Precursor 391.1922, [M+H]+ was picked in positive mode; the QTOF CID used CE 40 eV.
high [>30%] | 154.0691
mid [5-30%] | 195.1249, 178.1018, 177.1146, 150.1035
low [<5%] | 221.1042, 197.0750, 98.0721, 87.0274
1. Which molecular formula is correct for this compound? C18H26N6O2S
2. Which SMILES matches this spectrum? C(C)(C)(NC(=O)NC1CCCN(c2ccn(C)n2)C1=O)c1nc(C)c(C)s1
